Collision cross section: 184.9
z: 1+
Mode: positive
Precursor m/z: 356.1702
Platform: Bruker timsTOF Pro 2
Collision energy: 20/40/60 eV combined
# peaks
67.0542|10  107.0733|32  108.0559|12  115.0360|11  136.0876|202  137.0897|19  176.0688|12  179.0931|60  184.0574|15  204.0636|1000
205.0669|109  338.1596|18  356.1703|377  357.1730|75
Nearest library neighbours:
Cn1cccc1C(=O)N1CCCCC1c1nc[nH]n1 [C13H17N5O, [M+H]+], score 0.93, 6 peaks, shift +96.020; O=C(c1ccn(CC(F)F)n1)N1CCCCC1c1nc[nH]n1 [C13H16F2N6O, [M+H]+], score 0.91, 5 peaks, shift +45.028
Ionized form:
[M+H]+
Give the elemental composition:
C16H20F3N5O
Annotation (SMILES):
Cc1cc(C(=O)NCCc2nnc3n2CCC3)c(C)n1CC(F)(F)F
